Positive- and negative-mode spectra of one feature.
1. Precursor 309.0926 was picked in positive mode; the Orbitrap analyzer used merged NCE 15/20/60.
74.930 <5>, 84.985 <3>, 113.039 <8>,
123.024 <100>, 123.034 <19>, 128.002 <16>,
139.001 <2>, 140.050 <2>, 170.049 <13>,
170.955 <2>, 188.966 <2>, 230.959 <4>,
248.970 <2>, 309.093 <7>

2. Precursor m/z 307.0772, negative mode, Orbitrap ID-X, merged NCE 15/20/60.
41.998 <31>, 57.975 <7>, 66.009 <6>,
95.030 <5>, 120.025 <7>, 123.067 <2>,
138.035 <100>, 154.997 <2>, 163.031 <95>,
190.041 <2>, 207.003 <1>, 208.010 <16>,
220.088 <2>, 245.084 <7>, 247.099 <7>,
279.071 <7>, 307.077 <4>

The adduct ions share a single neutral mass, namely 308.0853 from 309.0926 as [M+H]+; 308.0845 from 307.0772 as [M-H]-.
{"formula": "C12H13FN6OS", "fragments": "from the [M-H]- precursor, 120.025 C7H3FN-; 95.030 C6H4F-; 66.009 C2N3-; 57.975 CNS-; 41.998 CNO-", "smiles": "Fc1ccc(C(=O)NC(=S)Nc2nnn(CCC)n2)cc1", "name": "4-fluoro-N-[(2-propyl-2H-tetrazol-5-yl)carbamothioyl]benzamide"}
